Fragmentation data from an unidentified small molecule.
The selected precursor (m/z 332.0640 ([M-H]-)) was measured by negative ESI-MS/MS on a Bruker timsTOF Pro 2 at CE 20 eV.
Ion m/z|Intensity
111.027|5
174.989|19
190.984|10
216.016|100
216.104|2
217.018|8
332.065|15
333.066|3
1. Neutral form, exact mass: 333.0705
2. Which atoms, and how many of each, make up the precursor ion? C13H18NO5S2-
3. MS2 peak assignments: 216.016 C8H10NO2S2-, 174.989 C6H7O2S2-, 111.027 C6H7S-
4. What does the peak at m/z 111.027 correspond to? C6H7S-
5. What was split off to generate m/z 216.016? C5H8O3
6. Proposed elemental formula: C13H19NO5S2
7. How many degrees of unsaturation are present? 5
8. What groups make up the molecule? carboxylic acid; sulfonamide; morpholine; thiophene
9. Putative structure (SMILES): Cc1cc(C)c(S(=O)(=O)N2CC(C)(C)OCC2C(=O)O)s1
